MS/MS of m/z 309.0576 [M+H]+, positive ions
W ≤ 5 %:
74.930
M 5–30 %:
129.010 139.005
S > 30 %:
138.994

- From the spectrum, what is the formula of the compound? C13H13ClN4OS
- Annotate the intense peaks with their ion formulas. 138.994 C7H4ClO+
- Write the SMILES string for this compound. N1(C(=O)c2ccc(Cl)cc2)CCCn2c(SC)nnc21
- State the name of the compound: 8-(4-chlorobenzoyl)-5,6,7,8-tetrahydro[1,2,4]triazolo[4,3-a]pyrimidin-3-yl methyl sulfide
- Which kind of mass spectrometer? Orbitrap ID-X
- CE: NCE 60
